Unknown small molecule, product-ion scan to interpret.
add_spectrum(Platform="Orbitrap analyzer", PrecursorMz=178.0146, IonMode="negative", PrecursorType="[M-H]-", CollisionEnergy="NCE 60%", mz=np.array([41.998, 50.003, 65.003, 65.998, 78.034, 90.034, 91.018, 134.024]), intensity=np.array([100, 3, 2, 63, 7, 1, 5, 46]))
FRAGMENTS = 134.024 C7H4NO2-, 41.998 CNO-
DIAGNOSTIC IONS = 41.998 = cyanate
FORMULA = C8H5NO4
SMILES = O=C(O)c1ccc2[nH]c(=O)oc2c1
